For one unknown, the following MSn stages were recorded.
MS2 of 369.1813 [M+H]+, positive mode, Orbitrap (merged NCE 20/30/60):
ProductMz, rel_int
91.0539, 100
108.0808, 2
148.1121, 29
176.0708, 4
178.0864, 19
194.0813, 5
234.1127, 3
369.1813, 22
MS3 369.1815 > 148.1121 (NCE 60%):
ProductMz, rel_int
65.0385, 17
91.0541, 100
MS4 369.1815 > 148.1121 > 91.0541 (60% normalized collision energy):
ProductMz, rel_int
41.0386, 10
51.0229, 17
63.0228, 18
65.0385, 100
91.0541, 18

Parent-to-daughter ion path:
C21H25N2O4+ -(C11H11NO4)-> C10H14N+ -(C3H7N)-> C7H7+
Question: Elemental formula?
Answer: C21H24N2O4
Question: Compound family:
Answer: Ethers
Question: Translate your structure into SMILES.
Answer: CC1(C)OC(C(=O)NCc2ccccc2)C(C(=O)NCc2ccccc2)O1
